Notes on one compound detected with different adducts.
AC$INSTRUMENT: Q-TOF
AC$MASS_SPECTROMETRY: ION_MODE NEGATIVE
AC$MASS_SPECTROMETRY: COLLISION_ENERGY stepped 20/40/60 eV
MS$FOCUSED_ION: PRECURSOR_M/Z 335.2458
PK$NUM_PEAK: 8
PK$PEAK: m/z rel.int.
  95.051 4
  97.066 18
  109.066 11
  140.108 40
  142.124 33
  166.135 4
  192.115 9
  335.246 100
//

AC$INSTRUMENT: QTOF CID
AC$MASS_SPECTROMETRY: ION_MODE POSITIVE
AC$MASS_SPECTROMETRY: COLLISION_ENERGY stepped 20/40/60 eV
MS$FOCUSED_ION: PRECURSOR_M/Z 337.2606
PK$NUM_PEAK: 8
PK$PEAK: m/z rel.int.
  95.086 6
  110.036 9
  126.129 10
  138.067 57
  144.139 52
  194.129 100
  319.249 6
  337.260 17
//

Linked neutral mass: 336.2531 from 335.2458 as [M-H]-; 336.2533 from 337.2606 as [M+H]+
FORMULA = C18H32N4O2
FRAGMENTS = from the [M+H]+ precursor, 194.129 C10H16N3O+; 144.139 C8H18NO+; 138.067 C6H8N3O+; 126.129 C8H16N+; 95.086 C7H11+
SMILES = c1nn(CC(C)C)c(CC)c1NC(=O)N(C)CC1CCCCC1O
